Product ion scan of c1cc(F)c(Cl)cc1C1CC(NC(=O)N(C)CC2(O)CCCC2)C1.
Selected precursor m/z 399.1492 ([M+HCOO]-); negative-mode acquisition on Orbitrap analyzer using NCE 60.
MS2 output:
| 41.998 | 22 | CNO-
| 44.998 | 1000 |
| 113.072 | 45 | C5H9N2O-
| 128.108 | 55 | C7H14NO-
